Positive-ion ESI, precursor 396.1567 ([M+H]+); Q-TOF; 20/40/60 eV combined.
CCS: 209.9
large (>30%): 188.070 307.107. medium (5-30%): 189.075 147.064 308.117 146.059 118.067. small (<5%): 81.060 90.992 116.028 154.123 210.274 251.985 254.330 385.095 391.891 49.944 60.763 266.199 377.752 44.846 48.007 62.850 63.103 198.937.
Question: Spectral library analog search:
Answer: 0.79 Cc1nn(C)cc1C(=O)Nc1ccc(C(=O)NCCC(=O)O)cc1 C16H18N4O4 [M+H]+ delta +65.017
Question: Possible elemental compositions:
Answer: C21H21N3O5 (+3.3 ppm), C15H29ClF3NO3S (-3.7 ppm), C16H27FNO7P (-3.8 ppm); 123 CHNOPSFCl formulas within 10 ppm
Question: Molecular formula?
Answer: C21H21N3O5
Question: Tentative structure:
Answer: COC(=O)CNC(=O)c1ccc(NC(=O)c2ccc3c(c2)CCN3C(C)=O)cc1
